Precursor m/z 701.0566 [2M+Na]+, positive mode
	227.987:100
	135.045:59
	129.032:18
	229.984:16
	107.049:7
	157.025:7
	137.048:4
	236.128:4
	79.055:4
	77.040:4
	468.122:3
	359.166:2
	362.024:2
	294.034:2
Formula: C15H14ClNO4S
Precursor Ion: C30H28Cl2N2NaO8S2+
Smiles: c1ccc(S(=O)(=O)N(C)C(C(=O)O)c2ccccc2)c(Cl)c1
Instrument: Bruker timsTOF Pro 2
Collision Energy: 60 eV
Ccs: 250.8
